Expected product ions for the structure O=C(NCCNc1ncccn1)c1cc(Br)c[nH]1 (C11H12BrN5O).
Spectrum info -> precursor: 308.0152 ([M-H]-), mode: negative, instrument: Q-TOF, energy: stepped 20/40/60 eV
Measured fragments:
strong [> 30 %]	94.0412 [C4H4N3-],143.9457 [C4H3BrN-],308.0161 [C11H11BrN5O-]
medium [5–30 %]	78.9189 [Br-],212.9671 [C7H6BrN2O-]
weak [≤ 5 %]	168.9405 [C5H2BrN2-]
CCS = 166.3
